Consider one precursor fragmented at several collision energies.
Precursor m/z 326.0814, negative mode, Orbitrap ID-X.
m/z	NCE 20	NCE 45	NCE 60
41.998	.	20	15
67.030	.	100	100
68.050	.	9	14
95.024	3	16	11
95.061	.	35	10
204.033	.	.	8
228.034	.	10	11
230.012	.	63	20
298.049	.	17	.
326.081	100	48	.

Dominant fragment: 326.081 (C16H13ClN5O-) at low energy, 67.030 (C3H3N2-) at high energy.
Q: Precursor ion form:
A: [M-H]-
Q: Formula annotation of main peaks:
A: 298.049 C14H9ClN5O-, 230.012 C11H5ClN3O-, 95.061 C5H7N2-, 95.024 C4H3N2O-, 67.030 C3H3N2-, 41.998 CNO-
Q: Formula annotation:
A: C16H14ClN5O
Q: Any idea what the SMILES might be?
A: CCn1ccc(C(=O)Nc2cnc(-c3cccc(Cl)c3)nc2)n1
